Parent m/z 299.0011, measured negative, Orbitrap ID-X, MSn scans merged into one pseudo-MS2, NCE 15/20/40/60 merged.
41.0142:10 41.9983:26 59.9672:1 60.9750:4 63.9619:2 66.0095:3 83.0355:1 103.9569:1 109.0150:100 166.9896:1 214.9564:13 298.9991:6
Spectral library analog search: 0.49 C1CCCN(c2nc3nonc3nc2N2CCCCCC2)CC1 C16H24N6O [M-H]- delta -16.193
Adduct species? [M-H]-
Which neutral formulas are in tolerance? C10H9ClN4O3S (0.0 ppm), C10H15Cl2O4P (-0.4 ppm), C18H5ClN2O (-2.2 ppm); 34 CHNOPSFCl formulas within 5 ppm
Give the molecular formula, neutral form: C10H9ClN4O3S
Main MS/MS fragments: 109.0150 C3HN4O-, 60.9750 CHOS-, 41.9983 CNO-
Annotated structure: O=C(CS(=O)(=O)c1ccc(Cl)cc1)Nc1ncn[nH]1
Title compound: 2-[(4-chlorophenyl)sulfonyl]-N-(1H-1,2,4-triazol-3-yl)acetamide
